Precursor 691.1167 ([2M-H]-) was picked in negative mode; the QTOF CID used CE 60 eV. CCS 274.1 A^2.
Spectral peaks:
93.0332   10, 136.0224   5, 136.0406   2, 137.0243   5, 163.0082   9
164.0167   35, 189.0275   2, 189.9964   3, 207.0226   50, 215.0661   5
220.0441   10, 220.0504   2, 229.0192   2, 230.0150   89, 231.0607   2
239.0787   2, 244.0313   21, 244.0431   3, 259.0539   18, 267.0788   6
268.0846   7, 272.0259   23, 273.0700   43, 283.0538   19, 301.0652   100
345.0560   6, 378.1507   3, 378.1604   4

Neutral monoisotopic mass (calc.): 346.0623
Formula: C16H14N2O5S
Double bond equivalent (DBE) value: 11
Structure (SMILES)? Cc1oc(CNC(=O)c2ccc3c(c2)NC(=O)CS3)cc1C(=O)O
